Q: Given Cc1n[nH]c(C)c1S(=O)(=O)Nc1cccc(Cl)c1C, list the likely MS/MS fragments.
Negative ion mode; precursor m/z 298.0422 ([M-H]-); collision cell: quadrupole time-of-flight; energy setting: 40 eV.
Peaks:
**>30%** 95.0620
**5-30%** 159.0237 94.0540 139.0196 158.0151
Ion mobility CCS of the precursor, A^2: 163.4
